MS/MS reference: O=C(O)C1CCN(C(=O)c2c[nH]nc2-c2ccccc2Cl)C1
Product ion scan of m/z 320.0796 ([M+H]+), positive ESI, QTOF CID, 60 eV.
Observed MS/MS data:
150.011 : 100
178.006 : 99
205.017 : 78 (C10H6ClN2O+)
123.001 : 36
111.000 : 34 (C6H4Cl+)
149.016 : 31
114.035 : 17
170.048 : 16
142.053 : 16 (C9H6N2+)
138.011 : 14
163.990 : 11
114.047 : 8
162.011 : 7 (C9H5ClN+)
102.034 : 4
141.045 : 3 (C9H5N2+)
75.024 : 3 (C6H3+)
99.001 : 3
164.001 : 3
98.061 : 2 (C5H8NO+)
187.990 : 2 (C10H3ClNO+)
Ion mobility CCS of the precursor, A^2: 168.8
